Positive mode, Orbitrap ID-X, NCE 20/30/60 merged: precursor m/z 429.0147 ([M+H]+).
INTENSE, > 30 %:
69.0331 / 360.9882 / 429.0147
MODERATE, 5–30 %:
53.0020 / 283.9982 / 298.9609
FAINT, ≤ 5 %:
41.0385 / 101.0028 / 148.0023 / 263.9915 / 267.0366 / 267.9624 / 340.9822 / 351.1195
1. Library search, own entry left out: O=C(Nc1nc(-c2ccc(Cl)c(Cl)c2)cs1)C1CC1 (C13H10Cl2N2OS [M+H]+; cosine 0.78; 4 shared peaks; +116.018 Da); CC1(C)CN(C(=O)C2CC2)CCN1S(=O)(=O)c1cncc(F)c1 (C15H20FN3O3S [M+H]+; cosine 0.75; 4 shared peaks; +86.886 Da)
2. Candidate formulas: C19H18Cl2O3S2 (0.0 ppm), C17H12Cl2F2N4OS (-0.6 ppm), C12H14ClF5N2O3S2 (+4.6 ppm), C14H3F2N10O3P (-4.9 ppm); 167 CHNOPSFCl formulas within 5 ppm
3. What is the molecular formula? C17H12Cl2F2N4OS
4. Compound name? BMS-3
5. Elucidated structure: O=C(Nc1ncc(-c2cc(C(F)F)nn2-c2c(Cl)cccc2Cl)s1)C1CC1
